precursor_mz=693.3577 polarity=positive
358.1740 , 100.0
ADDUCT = [2M+Na]+
NEUTRAL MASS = 335.1845
FORMULA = C17H25N3O4
PRECURSOR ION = C34H50N6NaO8+
INSTRUMENT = Bruker timsTOF Pro 2
COLLISION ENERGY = 20 eV
CCS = 251.5
